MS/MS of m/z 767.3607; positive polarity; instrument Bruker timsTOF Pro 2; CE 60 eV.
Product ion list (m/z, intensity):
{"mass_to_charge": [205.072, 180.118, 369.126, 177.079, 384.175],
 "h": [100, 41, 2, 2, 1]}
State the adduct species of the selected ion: [2M+H]+
Determine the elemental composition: C20H22FN5O2
Double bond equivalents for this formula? 12
Contained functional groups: amide, benzene ring, piperidine, pyrazole, pyrimidine, aryl fluoride
Top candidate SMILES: Cn1ncc2c(=O)[nH]c(CCC(=O)N3CCC(c4ccc(F)cc4)CC3)nc21
